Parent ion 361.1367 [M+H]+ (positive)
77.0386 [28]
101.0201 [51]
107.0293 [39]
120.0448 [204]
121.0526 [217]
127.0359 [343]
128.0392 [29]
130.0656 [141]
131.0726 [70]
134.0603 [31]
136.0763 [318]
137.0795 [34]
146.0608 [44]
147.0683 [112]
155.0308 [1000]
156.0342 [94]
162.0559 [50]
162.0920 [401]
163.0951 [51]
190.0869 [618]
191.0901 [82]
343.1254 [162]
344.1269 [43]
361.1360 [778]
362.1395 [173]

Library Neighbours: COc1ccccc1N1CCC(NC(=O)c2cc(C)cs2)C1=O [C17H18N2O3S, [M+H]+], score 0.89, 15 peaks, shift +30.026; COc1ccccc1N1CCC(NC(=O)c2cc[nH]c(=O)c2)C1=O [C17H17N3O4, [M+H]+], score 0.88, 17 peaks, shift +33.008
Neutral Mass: 360.1285
Formula: C19H18F2N2O3
Fragments: 155.0308 C8H5F2O+; 127.0359 C7H5F2+; 121.0526 C7H7NO+
Diagnostic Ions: 77.0386 = phenyl
Smiles: COc1ccccc1N1CCC(NC(=O)c2cc(F)c(C)cc2F)C1=O
Instrument: Bruker timsTOF Pro 2
Collision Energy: stepped 20/40/60 eV
Ccs: 183.0
